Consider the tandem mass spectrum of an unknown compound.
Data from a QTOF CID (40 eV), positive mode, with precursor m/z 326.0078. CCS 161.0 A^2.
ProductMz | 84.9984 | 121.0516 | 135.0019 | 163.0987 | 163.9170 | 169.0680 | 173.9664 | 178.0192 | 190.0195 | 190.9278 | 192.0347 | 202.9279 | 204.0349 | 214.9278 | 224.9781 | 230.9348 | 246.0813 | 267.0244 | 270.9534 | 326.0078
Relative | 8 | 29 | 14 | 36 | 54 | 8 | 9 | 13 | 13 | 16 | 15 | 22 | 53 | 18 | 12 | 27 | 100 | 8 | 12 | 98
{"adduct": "[M+H]+", "formula": "C11H12BrN5S", "smiles": "Brc1cncnc1Sc1nnc2n1CCCCC2"}
